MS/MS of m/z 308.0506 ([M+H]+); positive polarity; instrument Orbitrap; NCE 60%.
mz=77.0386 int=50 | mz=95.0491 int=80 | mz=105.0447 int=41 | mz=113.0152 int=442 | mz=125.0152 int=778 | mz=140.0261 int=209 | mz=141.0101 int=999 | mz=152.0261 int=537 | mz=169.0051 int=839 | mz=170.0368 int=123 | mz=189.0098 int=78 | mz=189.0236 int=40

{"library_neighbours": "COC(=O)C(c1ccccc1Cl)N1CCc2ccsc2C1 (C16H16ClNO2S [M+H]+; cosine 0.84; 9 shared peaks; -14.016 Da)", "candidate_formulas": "C15H14ClNO2S (-0.2 ppm), C9H14F4NO2PS (+4.6 ppm), C14H3F2N7 (+5.0 ppm); 35 CHNOPSFCl formulas within 5 ppm", "formula": "C15H14ClNO2S", "class": "Organic acids and derivatives / Carboxylic acids and derivatives", "smiles": "O=C(O)C(c1ccccc1Cl)N1CCc2sccc2C1", "name": "clopidogrel carboxylic acid"}
